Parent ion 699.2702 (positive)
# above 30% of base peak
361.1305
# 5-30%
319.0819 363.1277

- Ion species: [2M+Na]+
- Predicted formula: C17H23ClN2O3
- Candidate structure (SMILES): CC(C)Oc1ncc(C(=O)NCC2(C3(O)CCC3)CC2)cc1Cl
- MS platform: Bruker timsTOF Pro 2
- CE: 60 eV
- Collision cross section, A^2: 268.8
